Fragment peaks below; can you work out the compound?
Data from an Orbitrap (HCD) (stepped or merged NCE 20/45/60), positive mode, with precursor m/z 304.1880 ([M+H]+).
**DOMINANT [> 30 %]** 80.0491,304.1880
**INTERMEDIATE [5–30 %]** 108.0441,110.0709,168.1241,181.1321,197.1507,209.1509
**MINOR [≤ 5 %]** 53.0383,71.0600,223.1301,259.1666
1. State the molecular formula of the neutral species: C14H21N7O
2. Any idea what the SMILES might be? CN(C)c1nc(CNC(=O)Cn2cccc2)nc(N(C)C)n1
